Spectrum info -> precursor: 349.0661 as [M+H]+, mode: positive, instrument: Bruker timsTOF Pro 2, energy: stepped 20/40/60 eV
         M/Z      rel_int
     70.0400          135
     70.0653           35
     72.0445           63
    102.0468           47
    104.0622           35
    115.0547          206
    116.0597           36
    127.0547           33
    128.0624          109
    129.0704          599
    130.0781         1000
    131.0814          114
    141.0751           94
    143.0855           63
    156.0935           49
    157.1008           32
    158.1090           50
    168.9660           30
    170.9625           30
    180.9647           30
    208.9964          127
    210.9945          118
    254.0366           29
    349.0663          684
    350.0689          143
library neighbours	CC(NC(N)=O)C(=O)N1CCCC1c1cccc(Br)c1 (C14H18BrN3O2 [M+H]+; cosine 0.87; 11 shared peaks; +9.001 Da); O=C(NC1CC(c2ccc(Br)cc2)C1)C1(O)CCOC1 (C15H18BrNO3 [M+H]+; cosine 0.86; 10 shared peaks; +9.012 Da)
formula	C15H17BrN4O
precursor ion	C15H18BrN4O+
fragments	208.9964 C10H10Br+; 130.0781 C10H10+; 129.0704 C10H9+; 128.0624 C10H8+; 70.0400 C2H4N3+
smiles	CC(C(=O)NC1(c2ccccc2Br)CCC1)n1cncn1
name	N-[1-(2-bromophenyl)cyclobutyl]-2-(1H-1,2,4-triazol-1-yl)propanamide
